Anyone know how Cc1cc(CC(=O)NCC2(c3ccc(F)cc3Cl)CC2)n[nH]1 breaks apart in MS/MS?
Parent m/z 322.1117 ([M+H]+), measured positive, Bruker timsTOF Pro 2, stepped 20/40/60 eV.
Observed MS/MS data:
95.061	100
120.037	10
123.056	50
127.055	8
128.062	6
133.045	14
140.082	24
143.006	42
146.053	9
147.061	40
148.068	55
155.006	23
183.037	55
200.064	25
304.102	5
322.112	40
CCS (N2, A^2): 172.9
